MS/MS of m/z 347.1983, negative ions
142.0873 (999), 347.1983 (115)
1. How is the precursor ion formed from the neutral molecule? [M-H]-
2. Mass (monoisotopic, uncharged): 348.2049
3. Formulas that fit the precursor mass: C19H28N2O4 (+1.9 ppm), C14H28F4N2O3 (+5.7 ppm), C15H24N8O2 (+9.6 ppm); 31 CHNOPSFCl formulas within 10 ppm
4. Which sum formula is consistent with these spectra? C19H28N2O4
5. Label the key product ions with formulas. 142.0873 C7H12NO2-
6. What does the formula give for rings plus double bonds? 7
7. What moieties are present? carboxylic acid; urea; benzene ring; piperidine
8. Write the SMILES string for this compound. C1(C)CC(C(=O)O)CN(C(=O)NCCc2ccc(OC(C)C)cc2)C1
9. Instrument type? Bruker timsTOF Pro 2
10. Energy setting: 20 eV
11. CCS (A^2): 183.8
